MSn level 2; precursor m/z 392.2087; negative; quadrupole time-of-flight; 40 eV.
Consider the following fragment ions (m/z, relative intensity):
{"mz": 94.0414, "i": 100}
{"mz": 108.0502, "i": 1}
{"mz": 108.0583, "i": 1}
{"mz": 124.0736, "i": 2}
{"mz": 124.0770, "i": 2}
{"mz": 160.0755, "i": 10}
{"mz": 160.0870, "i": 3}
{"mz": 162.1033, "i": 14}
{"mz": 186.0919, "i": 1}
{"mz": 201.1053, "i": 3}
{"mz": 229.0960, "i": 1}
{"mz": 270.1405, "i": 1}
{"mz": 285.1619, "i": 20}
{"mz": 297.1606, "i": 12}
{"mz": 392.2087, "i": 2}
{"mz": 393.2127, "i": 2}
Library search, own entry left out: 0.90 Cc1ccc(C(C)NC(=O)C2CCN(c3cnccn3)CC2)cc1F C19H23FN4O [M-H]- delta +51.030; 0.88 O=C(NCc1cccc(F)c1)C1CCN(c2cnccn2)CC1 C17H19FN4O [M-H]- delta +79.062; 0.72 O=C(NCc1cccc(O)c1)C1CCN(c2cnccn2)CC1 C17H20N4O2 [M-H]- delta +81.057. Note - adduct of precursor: [M-H]-. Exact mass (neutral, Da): 393.2165. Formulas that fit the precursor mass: C19H31ClF3N3 (+0.3 ppm), C22H27N5O2 (-1.3 ppm), C20H26F3N5 (+4.9 ppm), C21H32ClN3O2 (-5.9 ppm); 45 CHNOPSFCl formulas within 10 ppm. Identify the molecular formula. C22H27N5O2. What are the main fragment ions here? 285.1619 C17H21N2O2-; 162.1033 C9H12N3-; 94.0414 C4H4N3-. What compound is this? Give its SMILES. C(=O)(NC(C)c1ccc(N2CCCC2=O)cc1)C1CCN(c2cnccn2)CC1.
